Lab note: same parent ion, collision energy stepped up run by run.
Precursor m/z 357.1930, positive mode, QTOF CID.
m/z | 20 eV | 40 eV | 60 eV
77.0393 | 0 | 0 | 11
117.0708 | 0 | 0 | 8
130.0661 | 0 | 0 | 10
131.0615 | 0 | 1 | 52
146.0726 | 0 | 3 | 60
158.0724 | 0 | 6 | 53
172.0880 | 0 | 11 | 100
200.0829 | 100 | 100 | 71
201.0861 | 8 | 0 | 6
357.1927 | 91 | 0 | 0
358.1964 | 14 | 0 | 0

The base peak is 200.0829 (C11H10N3O+) when the collision energy is low and 172.0880 (C10H10N3+) when it is high.
Precursor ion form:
[M+H]+
Which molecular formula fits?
C19H24N4O3
Compound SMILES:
O=C(O)CCC1CCCN(C(=O)CCc2nncn2-c2ccccc2)C1
